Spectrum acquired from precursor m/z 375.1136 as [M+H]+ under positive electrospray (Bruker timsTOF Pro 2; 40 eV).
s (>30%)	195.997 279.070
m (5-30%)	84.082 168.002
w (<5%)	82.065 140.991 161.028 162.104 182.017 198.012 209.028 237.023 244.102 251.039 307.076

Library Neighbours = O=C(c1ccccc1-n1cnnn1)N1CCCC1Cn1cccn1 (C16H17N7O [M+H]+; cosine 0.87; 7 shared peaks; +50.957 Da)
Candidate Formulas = C10H15F5N8S (+0.7 ppm), C17H16ClFN6O (+1.4 ppm), C11H18ClF3N6O3 (-4.8 ppm); 140 CHNOPSFCl formulas within 10 ppm
Formula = C17H16ClFN6O
Smiles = C1CC(Cn2ccnc2)N(C(=O)c2cn(-c3cccc(Cl)c3F)nn2)C1
Name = 1-(3-chloro-2-fluorophenyl)-4-{2-[(1H-imidazol-1-yl)methyl]pyrrolidine-1-carbonyl}-1H-1,2,3-triazole
